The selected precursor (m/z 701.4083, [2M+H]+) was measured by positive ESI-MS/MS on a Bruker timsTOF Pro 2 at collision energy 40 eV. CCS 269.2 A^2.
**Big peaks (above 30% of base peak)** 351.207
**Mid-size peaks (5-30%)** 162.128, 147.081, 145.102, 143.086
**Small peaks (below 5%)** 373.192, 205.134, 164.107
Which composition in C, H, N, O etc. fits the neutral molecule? C22H26N2O2. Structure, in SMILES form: Cc1cccc(CC2CN(C(=O)NC(C)C3COc4ccccc43)C2)c1.
